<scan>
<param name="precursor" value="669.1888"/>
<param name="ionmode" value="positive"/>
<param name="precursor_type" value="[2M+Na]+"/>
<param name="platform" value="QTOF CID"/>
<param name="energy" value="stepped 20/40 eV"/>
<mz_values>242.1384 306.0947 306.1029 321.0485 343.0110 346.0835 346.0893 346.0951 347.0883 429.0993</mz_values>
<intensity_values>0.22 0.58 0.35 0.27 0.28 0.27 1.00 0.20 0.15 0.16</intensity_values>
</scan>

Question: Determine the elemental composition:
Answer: C16H18FNO3S
